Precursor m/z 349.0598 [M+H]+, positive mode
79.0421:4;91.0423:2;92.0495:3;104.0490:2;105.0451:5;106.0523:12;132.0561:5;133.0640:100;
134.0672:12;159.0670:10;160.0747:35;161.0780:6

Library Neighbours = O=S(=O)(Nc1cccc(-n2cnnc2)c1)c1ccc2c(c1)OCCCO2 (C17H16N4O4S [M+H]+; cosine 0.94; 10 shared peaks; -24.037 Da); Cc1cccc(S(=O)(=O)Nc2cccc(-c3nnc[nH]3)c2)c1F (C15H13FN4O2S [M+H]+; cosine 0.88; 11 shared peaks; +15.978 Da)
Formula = C14H12N4O5S
Groups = carboxylic acid, aniline nitrogen, sulfonamide, benzene ring, furan
Smiles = Cc1oc(C(=O)O)cc1S(=O)(=O)Nc1ccc(-c2nnc[nH]2)cc1
Instrument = Bruker timsTOF Pro 2
Collision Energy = 60 eV
Ccs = 174.1
